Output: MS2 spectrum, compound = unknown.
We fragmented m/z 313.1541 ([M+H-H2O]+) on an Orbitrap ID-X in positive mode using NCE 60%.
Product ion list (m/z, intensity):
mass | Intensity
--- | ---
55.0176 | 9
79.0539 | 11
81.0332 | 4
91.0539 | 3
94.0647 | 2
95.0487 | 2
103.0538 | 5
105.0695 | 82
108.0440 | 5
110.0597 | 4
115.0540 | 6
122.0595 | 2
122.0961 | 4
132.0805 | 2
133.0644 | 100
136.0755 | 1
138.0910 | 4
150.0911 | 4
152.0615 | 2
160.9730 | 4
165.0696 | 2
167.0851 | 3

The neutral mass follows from [M+H-H2O]+ as 313.1541 + 17.0033 = 330.1574 Da.
5 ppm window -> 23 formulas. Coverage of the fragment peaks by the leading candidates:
C12H23N6O3P +1.4 ppm, 98%
C18H22N2O4 -1.7 ppm, 99%
C11H19FN8O3 +2.9 ppm, 99%
Tied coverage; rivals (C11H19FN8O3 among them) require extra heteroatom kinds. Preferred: C18H22N2O4, -1.7 ppm, RDBE 9.
Observed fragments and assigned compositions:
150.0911 C9H12NO+, loss of C9H9NO2
133.0644 C9H9O+, loss of C9H12N2O2
122.0961 C8H12N+, loss of C10H9NO3
115.0540 C9H7+, loss of C9H14N2O3
108.0440 C6H6NO+, loss of C12H15NO2
105.0695 C8H9+, loss of C10H12N2O3
103.0538 C8H7+, loss of C10H14N2O3
79.0539 C6H7+, loss of C12H14N2O3
55.0176 C3H3O+, loss of C15H18N2O2
Best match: CCOc1ccc(NC(=O)NCC2(O)CCCc3occc32)cc1 [C18H22N2O4]
Mirror-image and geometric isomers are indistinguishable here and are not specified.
